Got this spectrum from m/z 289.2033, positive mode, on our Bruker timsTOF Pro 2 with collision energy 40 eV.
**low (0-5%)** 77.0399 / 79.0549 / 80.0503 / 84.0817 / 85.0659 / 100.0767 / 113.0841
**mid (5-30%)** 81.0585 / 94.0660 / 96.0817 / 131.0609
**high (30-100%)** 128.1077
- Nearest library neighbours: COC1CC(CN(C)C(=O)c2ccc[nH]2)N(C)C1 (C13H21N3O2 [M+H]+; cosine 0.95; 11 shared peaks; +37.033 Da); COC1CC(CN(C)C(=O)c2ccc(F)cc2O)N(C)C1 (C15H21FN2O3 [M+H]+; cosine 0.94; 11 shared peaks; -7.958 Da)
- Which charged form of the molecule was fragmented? [M+H]+
- what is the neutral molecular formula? C16H24N4O
- Moieties: methoxy, tertiary amine, benzene ring, pyrrolidine, pyrazole
- Identify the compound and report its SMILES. COC1CC(CN(C)Cc2ccc3cn[nH]c3c2)N(C)C1
